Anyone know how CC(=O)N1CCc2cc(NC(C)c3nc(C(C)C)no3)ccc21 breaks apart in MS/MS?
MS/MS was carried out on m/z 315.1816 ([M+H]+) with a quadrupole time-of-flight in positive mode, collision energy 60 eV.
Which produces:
strong (>30%): 119.0731 118.0657 133.0766 134.0840
medium (5-30%): 159.0923 161.1075 144.0814 117.0576 133.0894 160.0989 132.0816 91.0545 203.1188 132.0685 116.0495
CCS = 185.6
